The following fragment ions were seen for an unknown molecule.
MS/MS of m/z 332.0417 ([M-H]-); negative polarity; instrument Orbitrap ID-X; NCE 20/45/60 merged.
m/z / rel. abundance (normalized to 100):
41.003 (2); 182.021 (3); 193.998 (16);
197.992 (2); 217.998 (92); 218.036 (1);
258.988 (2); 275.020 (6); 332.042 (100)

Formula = C13H11ClF3N3O2
Smiles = Cn1c(Nc2ccc(Cl)c(C(F)(F)F)c2)cc(=O)n(C)c1=O
